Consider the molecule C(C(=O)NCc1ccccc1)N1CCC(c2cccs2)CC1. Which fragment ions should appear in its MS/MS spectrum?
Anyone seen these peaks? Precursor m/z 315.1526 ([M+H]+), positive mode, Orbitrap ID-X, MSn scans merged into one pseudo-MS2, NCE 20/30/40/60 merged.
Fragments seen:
42.0338: 123 C2H4N+
44.0494: 519 C2H6N+
65.0385: 139 C5H5+
70.0649: 436 C4H8N+
97.0105: 275 C5H5S+
109.0105: 688 C6H5S+
180.0840: 1000 C10H14NS+
315.1521: 630 C18H23N2OS+
